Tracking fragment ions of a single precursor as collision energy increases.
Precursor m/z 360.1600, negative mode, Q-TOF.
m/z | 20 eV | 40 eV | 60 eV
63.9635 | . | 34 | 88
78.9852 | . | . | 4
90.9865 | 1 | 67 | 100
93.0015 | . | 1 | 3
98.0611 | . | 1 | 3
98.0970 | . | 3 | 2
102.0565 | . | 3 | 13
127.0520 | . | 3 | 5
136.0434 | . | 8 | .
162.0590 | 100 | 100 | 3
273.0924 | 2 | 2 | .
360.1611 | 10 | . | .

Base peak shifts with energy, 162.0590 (C6H12NO2S-) first, then 90.9865 (C2H3O2S-) at the top of the ramp.
Adduct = [M-H]-
Fragments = 162.0590 C6H12NO2S-; 102.0565 C4H8NO2-; 90.9865 C2H3O2S-; 63.9635 O2S-
Formula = C15H27N3O5S
Smiles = CCC(NC(=O)N1CCS(=O)(=O)CCC1C)C(=O)N1CCOCC1
Name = 5-methyl-N-[1-(morpholin-4-yl)-1-oxobutan-2-yl]-1,1-dioxo-1lambda6,4-thiazepane-4-carboxamide
